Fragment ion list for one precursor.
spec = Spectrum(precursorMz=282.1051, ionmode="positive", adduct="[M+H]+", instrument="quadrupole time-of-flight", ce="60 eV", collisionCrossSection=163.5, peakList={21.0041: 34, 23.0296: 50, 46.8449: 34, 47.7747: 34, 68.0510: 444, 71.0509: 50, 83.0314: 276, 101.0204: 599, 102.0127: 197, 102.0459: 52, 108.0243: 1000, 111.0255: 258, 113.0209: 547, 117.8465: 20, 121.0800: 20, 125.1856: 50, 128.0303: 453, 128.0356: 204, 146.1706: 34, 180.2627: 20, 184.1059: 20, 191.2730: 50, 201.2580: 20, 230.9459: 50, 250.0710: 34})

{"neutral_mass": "281.0976", "fragments": "128.0303 C6H4F2N+; 113.0209 C6H3F2+; 108.0243 C6H3FN+; 71.0509 C4H7O+; 68.0510 C4H6N+", "formula": "C13H13F2N3O2", "rdbe": "8", "groups": "amide; nitrile; benzene ring; aryl fluoride", "smiles": "N(C)(C(=O)C(=O)Nc1cc(F)cc(F)c1)C(C)CC#N"}
